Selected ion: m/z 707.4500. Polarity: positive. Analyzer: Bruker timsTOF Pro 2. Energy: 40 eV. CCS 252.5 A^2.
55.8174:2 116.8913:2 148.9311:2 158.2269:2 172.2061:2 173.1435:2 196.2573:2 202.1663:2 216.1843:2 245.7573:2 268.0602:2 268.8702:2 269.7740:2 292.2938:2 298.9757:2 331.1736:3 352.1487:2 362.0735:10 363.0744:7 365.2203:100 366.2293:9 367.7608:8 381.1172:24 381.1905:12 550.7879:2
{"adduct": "[2M+Na]+", "formula": "C21H30N2O2", "fragments": "365.2203 C21H30N2NaO2+", "groups": "urea, benzene ring, pyrrolidine", "smiles": "CC1(CNC(=O)N2CCCC2CC2CCCc3ccccc32)COC1"}
